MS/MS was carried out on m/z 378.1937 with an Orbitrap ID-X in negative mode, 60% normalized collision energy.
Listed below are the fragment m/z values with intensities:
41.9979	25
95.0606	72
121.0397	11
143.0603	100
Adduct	[M-H]-
Formula	C21H25N5O2
Smiles	c1cccc(-c2nccn2CC2CC(O)C(NC(=O)Cc3cc(C)[nH]n3)C2)c1
